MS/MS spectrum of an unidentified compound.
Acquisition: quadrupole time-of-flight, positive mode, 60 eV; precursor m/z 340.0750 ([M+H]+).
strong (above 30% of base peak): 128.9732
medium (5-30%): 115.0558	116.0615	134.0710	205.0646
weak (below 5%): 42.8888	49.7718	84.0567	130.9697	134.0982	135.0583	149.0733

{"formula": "C16H15ClFNO4", "name": "methyl 3-[(2-chlorofuran-3-yl)formamido]-3-(4-fluorophenyl)butanoate", "smiles": "N(C(=O)c1ccoc1Cl)C(C)(CC(=O)OC)c1ccc(F)cc1"}
